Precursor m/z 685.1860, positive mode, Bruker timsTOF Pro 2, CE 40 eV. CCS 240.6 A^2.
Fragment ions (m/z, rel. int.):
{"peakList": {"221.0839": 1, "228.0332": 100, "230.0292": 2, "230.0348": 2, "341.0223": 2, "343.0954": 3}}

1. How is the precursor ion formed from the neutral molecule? [2M+H]+
2. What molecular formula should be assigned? C14H18N2O6S
3. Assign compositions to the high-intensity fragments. 343.0954 C14H19N2O6S+; 228.0332 C9H10NO4S+
4. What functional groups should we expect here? carboxylic acid; amide; methoxy; sulfonamide; benzene ring
5. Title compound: 2-{N-cyclopropyl-1-[4-methoxy-3-(methylsulfamoyl)phenyl]formamido}acetic acid
6. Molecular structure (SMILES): CNS(=O)(=O)c1cc(C(=O)N(CC(=O)O)C2CC2)ccc1OC
